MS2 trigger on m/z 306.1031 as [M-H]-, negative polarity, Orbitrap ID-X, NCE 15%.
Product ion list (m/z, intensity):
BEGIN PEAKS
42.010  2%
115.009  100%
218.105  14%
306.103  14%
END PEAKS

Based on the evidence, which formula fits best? C13H17N5O2S. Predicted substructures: amide, thioether, benzene ring. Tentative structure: CCOc1ccc(NC(=O)C(C)Sc2nnnn2C)cc1. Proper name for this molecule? N-(4-ethoxyphenyl)-2-[(1-methyl-1H-tetrazol-5-yl)thio]propanamide.
